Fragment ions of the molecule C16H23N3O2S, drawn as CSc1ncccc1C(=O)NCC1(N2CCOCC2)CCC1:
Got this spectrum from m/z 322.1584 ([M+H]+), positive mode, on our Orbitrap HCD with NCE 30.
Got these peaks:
strong (>30%): 322.1585 235.0902 152.0165
medium (5-30%): 154.1227 88.0755
